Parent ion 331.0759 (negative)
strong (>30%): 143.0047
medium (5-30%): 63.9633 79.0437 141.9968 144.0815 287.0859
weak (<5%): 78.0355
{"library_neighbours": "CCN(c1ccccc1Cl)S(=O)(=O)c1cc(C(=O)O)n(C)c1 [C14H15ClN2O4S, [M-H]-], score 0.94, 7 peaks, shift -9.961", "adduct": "[M-H]-", "formula": "C16H16N2O4S", "fragments": "143.0047 C5H5NO2S-; 79.0437 C5H5N-; 63.9633 O2S-", "smiles": "Cn1cc(S(=O)(=O)N2CC3(CC3)c3ccccc32)cc1C(=O)O", "instrument": "Bruker timsTOF Pro 2", "collision_energy": "40 eV", "ccs": "174.0"}
